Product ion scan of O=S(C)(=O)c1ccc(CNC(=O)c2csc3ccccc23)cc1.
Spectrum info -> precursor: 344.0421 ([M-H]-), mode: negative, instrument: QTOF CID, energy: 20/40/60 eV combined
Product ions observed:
Product m/z: 133.0117 139.9937 155.0169 210.0229 222.0505 301.0372 344.0420
Abund: 1.00 0.02 0.08 0.28 0.02 0.14 0.82
CCS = 185.0
